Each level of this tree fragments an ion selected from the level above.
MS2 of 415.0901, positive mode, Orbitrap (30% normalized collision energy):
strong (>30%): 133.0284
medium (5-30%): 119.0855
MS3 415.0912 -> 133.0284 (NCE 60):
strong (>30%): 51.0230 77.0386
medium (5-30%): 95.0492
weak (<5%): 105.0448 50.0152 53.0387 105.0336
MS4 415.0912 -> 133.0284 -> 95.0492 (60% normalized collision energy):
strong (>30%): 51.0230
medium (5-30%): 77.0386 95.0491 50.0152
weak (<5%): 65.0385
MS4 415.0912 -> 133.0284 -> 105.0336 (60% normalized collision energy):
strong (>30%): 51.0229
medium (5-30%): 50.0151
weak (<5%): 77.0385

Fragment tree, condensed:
C21H14F3N2O4+ -(C13H9F3N2O2)-> C8H5O2+ -(CO)-> C7H5O+
Adduct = [M+H]+
Formula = C21H13F3N2O4
Smiles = O=C1OC(OC(=O)c2cccnc2Nc2cccc(C(F)(F)F)c2)c2ccccc21
Name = Talniflumate
